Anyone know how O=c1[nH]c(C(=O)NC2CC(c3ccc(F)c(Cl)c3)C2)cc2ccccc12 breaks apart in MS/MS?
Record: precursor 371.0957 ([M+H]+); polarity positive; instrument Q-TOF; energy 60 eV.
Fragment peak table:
89.039 70
115.054 2
117.034 17
127.055 7
128.062 5
133.045 14
143.007 18
144.045 100
146.053 10
147.061 26
148.069 19
CCS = 197.3
